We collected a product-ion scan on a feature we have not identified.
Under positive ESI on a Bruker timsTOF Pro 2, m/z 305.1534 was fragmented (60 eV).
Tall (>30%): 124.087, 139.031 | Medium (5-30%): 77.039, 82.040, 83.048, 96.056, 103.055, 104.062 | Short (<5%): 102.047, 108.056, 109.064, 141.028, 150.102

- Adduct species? [M+H]+
- Neutral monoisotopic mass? 304.1455
- MolecularFormula: C16H21ClN4
- In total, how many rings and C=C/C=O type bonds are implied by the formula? 8
- What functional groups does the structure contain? secondary amine, benzene ring, aryl chloride
- In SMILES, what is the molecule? Cc1ccc(CNC(C)c2nnc3n2CCCC3)cc1Cl
